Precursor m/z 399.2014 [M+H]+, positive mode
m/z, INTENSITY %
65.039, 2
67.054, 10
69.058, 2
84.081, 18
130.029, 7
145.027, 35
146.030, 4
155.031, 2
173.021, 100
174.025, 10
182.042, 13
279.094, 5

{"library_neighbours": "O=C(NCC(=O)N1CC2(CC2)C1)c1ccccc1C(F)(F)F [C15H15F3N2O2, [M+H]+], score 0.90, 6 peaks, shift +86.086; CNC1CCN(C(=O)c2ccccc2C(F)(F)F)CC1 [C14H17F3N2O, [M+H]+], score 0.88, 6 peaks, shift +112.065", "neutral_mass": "398.1930", "formula": "C19H25F3N4O2", "fragments": "279.094 C14H13F2N2O2+; 173.021 C8H4F3O+; 145.027 C7H4F3+; 84.081 C5H10N+; 67.054 C5H7+", "diagnostic_ions": "84.081 = tetrahydropyridinium (piperidine type)", "smiles": "NC(CNC(=O)NC1CCN(C(=O)c2ccccc2C(F)(F)F)CC1)C1CC1", "instrument": "Bruker timsTOF Pro 2", "collision_energy": "60 eV", "ccs": "182.8"}
